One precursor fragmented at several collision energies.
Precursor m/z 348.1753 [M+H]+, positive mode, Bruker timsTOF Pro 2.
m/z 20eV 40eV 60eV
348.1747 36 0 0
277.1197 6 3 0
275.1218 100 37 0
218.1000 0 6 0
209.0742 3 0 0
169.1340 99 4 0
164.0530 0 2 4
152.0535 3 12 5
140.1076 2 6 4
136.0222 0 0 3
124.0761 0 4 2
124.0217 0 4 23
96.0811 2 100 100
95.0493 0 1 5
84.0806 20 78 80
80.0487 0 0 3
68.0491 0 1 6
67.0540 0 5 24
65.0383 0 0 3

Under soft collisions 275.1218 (C15H19N2OS+) leads; under hard collisions 96.0811 (C6H10N+) leads.
{"formula": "C18H25N3O2S", "smiles": "CCNC(=O)C1(NCC(=O)N2CCSc3ccccc32)CCCC1"}
